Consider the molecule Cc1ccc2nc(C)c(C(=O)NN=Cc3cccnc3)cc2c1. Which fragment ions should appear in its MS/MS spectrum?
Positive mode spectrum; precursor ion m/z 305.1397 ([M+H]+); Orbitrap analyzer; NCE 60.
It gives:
156.080	100 C11H10N+
157.088	97 C11H11N+
144.080	45 C10H10N+
199.086	43 C12H11N2O+
171.092	40 C11H11N2+
158.096	30 C11H12N+
183.092	29 C12H11N2+
129.070	25
143.073	15 C10H9N+
130.065	10
184.076	10 C12H10NO+
105.044	7 C6H5N2+
142.065	6 C10H8N+
141.057	5 C10H7N+
158.060	5
189.078	4
